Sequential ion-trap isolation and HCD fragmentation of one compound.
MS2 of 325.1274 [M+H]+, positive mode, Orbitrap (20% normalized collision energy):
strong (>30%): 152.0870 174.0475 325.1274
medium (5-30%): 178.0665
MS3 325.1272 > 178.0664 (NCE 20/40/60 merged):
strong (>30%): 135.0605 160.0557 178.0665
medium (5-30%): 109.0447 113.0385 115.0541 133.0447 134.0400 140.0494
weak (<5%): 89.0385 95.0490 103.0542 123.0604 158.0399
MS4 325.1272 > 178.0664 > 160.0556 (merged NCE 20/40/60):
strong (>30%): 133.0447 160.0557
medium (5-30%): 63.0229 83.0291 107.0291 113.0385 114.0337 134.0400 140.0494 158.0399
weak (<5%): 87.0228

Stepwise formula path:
C15H16F3N4O+ -(C5H7F2N3)-> C10H9FNO+ -(H2O)-> C10H7FN+
Formula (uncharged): C15H15F3N4O. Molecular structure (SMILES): O=C(Nc1ccn(CC(F)F)n1)N1CCc2cc(F)ccc2C1.
